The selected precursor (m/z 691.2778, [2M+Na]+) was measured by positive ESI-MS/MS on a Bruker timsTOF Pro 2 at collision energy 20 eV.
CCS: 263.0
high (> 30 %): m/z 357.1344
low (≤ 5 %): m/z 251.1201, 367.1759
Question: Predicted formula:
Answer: C16H19FN4O3
Question: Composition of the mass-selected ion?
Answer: C32H38F2N8NaO6+
